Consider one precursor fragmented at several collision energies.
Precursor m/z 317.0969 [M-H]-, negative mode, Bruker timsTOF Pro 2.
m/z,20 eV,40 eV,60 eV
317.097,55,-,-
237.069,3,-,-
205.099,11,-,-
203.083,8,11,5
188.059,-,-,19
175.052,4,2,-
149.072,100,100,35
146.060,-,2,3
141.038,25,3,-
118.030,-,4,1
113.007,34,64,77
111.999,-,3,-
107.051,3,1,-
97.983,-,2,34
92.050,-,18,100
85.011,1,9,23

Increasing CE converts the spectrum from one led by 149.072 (C8H9N2O-) to one led by 92.050 (C6H6N-).
- What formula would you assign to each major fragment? 205.099 C11H13N2O2-, 203.083 C11H11N2O2-, 188.059 C10H8N2O2-, 149.072 C8H9N2O-, 141.038 C7H9OS-, 113.007 C5H5OS-, 97.983 C4H2OS-, 92.050 C6H6N-
- What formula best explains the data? C16H18N2O3S
- What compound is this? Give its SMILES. CNC(=O)c1cccc(NC(=O)C(C)Sc2ccoc2C)c1
